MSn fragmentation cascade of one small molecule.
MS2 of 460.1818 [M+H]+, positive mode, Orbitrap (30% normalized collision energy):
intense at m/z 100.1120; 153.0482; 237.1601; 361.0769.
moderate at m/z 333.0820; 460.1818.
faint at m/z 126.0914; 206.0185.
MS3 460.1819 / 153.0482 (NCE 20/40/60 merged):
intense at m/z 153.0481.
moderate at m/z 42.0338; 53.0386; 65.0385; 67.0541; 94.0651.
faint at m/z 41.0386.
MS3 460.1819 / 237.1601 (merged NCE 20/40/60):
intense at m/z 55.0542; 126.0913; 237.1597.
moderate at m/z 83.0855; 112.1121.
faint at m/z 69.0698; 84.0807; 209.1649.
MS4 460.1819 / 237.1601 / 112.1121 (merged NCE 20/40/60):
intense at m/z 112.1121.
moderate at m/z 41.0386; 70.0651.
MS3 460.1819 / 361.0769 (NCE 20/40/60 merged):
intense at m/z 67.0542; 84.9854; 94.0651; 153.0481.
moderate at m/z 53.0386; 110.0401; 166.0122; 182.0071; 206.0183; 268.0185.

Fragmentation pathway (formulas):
C22H27FN5O3S+, minus C9H6FN3OS gives C13H21N2O2+, minus C6H7NO2 gives C7H14N+
C22H27FN5O3S+, minus C6H13N gives C16H14FN4O3S+
- Proposed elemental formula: C22H26FN5O3S
- So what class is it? Anilides
- Propose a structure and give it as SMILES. CC1CCN(C(=O)C2CCCN(C(=O)c3nnc(C(=O)Nc4ccc(F)cc4)s3)C2)CC1
